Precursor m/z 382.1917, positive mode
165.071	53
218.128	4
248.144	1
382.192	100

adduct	[M+H]+
neutral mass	381.1853
formula	C22H24FN3O2
rdbe	12
class	Organic oxygen compounds > Organooxygen compounds > Carbonyl compounds
name	Benperidol
smiles	O=C(CCCN1CCC(n2c(=O)[nH]c3ccccc32)CC1)c1ccc(F)cc1
instrument	Orbitrap ID-X
collision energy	NCE 20%
